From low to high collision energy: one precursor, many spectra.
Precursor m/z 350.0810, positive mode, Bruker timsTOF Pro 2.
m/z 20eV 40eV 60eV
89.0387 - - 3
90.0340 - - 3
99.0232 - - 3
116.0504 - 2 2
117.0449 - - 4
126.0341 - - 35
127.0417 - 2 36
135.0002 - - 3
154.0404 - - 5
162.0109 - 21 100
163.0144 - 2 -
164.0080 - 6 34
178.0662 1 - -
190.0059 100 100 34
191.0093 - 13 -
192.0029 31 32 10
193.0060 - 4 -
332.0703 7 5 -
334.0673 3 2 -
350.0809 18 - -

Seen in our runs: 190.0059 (C10H5ClNO+) tops the low-energy scan, 162.0109 (C9H5ClN+) tops the high-energy scan.
Precursor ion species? [M+H]+. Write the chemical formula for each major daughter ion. 190.0059 C10H5ClNO+; 162.0109 C9H5ClN+; 127.0417 C9H5N+; 126.0341 C9H4N+. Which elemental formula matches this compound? C18H12ClN5O. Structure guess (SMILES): O=C(Nc1cccc(-c2nnc[nH]2)c1)c1ccc(Cl)c2cccnc12. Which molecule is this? 5-chloro-N-[3-(4H-1,2,4-triazol-3-yl)phenyl]quinoline-8-carboxamide.
